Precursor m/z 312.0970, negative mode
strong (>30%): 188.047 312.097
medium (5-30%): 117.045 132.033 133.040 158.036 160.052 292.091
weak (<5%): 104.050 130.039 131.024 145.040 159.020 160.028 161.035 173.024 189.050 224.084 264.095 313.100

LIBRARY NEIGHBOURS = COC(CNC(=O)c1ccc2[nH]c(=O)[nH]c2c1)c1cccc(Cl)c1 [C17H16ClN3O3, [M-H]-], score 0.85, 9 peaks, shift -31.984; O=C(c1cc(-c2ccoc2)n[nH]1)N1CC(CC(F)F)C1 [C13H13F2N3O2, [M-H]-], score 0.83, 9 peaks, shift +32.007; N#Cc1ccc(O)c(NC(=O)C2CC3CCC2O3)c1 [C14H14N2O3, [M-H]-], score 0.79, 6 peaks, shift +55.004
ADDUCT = [M-H]-
NEUTRAL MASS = 313.1038
FORMULA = C14H14F3N3O2
PRECURSOR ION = C14H13F3N3O2-
FRAGMENTS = 292.091 C14H12F2N3O2-, 188.047 C9H6N3O2-, 160.052 C8H6N3O-, 160.028 C8H4N2O2-, 158.036 C8H4N3O-, 132.033 C7H4N2O-, 131.024 C7H3N2O-, 117.045 C7H5N2-
GROUPS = amide; furan; pyrazole; trifluoromethyl
SMILES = CC1(CC(F)(F)F)CN(C(=O)c2c[nH]nc2-c2ccoc2)C1
NAME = 3-(furan-3-yl)-4-[3-methyl-3-(2,2,2-trifluoroethyl)azetidine-1-carbonyl]-1H-pyrazole
INSTRUMENT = Bruker timsTOF Pro 2
COLLISION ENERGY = 40 eV
CCS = 169.3
